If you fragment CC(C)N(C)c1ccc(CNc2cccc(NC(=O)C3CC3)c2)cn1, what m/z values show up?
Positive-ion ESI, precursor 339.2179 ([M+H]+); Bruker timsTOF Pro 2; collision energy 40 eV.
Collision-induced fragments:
121.0763	100	C7H9N2+
163.1233	57	C10H15N2+
177.1024	7	C10H13N2O+
109.0762	7	C6H9N2+
94.0653	3	C6H8N+
93.0574	2	C6H7N+
Ion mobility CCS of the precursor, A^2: 181.8
